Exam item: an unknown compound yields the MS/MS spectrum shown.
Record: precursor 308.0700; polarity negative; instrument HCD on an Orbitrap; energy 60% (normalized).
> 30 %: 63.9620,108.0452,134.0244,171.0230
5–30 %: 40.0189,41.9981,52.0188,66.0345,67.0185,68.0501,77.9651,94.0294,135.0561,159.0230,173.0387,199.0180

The [M-H]- assignment implies a neutral mass of 308.0700 + 1.0073 = 309.0773 Da.
There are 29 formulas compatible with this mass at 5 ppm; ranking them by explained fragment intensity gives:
C8H16ClN7O2S -0.6 ppm, 100%
C13H15N3O4S -3.4 ppm, 100%
C11H14F3N3O2S +4.5 ppm, 95%
C11H9F2N7O2 -4.2 ppm, 86%
Coverage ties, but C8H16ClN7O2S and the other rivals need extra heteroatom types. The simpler C13H15N3O4S is right (-3.4 ppm; RDBE 8).
Subformula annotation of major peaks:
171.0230 C6H7N2O2S-, loss of C7H7NO2
134.0244 C7H4NO2-, loss of C6H10N2O2S
108.0452 C6H6NO-, loss of C7H8N2O3S
68.0501 C4H6N-, loss of C9H8N2O4S
63.9620 O2S-, loss of C13H14N3O2
Proposed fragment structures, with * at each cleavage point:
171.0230 *CC1=C(C)NS(=O)(=O)N=C1C
134.0244 *C(=O)Nc1cccc(O)c1
108.0452 *Nc1cccc(O)c1
ID: CC1=NS(=O)(=O)NC(C)=C1CC(=O)Nc1cccc(O)c1  FORMULA: C13H15N3O4S
Be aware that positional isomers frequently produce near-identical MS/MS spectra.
